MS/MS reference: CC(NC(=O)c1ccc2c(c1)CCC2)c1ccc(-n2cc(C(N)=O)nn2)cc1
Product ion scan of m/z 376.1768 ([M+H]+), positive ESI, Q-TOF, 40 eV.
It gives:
187.0868:3 170.0604:6[C11H8NO+] 162.0922:8[C10H12NO+] 146.0607:21[C9H8NO+] 145.0653:8[C10H9O+] 144.0813:10[C10H10N+] 142.0657:3[C10H8N+] 128.0498:8[C9H6N+] 120.0813:100[C8H10N+] 119.0861:12[C9H11+] 119.0714:2[C8H9N+] 118.0653:4[C8H8N+] 117.0701:4[C9H9+] 115.0549:3[C9H7+] 103.0546:7[C8H7+] 94.0653:2 93.0698:2 91.0546:8[C7H7+] 68.0130:2[C3H2NO+]
Ion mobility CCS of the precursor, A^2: 206.8
